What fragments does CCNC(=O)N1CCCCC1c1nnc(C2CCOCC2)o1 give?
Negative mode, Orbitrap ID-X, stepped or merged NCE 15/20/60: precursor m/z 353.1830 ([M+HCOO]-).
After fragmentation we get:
MZ	41.998	44.998	128.071	307.178
I	27	13	2	100
